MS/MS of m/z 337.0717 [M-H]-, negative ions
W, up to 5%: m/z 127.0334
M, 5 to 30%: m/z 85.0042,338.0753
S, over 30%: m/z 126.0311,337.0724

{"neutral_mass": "338.0782", "formula": "C14H15ClN4O4", "precursor_ion": "C14H14ClN4O4-", "rdbe": "9", "smiles": "COC(CNC(=O)c1n[nH]c(C)c1[N+](=O)[O-])c1cccc(Cl)c1", "instrument": "Bruker timsTOF Pro 2", "collision_energy": "20 eV", "ccs": "181.3"}
